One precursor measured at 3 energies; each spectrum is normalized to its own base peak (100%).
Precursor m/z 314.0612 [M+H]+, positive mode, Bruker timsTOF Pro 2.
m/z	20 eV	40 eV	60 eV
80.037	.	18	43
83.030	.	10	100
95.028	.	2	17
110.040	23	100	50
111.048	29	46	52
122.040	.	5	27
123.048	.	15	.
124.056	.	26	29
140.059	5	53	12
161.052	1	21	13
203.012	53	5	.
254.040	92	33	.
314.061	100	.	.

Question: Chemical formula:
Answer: C12H12FN3O4S
Question: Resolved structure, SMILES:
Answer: COC(=O)Cn1cc(S(=O)(=O)Nc2ccc(F)cc2)cn1
Question: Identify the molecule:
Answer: methyl 2-{4-[(4-fluorophenyl)sulfamoyl]-1H-pyrazol-1-yl}acetate
